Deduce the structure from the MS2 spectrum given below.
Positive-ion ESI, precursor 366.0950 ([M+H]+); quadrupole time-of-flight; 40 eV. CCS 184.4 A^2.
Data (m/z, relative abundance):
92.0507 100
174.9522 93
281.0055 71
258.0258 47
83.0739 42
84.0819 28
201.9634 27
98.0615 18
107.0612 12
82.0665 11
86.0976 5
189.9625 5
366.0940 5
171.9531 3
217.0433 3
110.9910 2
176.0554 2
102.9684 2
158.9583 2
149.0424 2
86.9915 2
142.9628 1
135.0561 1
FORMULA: C16H19N3O3S2
NAME: 3-(piperidine-1-sulfonyl)-N-[(pyridin-3-yl)methyl]thiophene-2-carboxamide
SMILES: O=S(=O)(c1ccsc1C(=O)NCc1cccnc1)N1CCCCC1
